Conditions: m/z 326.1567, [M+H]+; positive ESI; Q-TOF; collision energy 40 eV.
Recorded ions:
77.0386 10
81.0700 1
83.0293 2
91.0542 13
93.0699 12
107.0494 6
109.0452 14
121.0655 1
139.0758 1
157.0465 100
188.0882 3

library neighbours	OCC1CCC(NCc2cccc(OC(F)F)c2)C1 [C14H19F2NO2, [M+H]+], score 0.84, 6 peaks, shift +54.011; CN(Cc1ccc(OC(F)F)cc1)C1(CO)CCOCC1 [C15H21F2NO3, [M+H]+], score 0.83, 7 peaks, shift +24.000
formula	C17H21F2NO3
fragments	188.0882 C9H12F2NO+; 157.0465 C8H7F2O+; 109.0452 C7H6F+; 107.0494 C7H7O+; 93.0699 C7H9+; 91.0542 C7H7+; 77.0386 C6H5+
diagnostic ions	91.0542 = benzyl/tropylium, 77.0386 = phenyl
smiles	CN(Cc1cccc(OC(F)F)c1)C(=O)C1CC12CCOCC2
